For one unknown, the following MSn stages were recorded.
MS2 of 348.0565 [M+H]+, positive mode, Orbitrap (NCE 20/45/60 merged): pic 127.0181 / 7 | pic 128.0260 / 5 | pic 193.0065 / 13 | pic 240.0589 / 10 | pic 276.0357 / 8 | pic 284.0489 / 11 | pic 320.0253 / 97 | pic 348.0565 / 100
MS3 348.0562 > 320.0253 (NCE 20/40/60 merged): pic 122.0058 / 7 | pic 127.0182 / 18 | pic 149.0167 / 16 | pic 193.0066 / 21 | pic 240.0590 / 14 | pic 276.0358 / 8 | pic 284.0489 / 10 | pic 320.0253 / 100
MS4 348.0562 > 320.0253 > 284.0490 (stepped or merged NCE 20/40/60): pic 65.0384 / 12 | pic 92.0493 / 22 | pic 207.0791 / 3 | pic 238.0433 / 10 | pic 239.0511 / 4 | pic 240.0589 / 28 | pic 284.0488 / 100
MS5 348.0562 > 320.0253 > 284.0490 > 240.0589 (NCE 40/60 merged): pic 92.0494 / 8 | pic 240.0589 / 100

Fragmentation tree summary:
C16H15ClN3O2S+ -(C2H4)-> C14H11ClN3O2S+ -(ClH)-> C14H10N3O2S+ -(CO2)-> C13H10N3S+
FORMULA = C16H14ClN3O2S
SMILES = c1(Cl)ccc(Nc2ncnc3sc(C(=O)OCC)c(C)c23)cc1
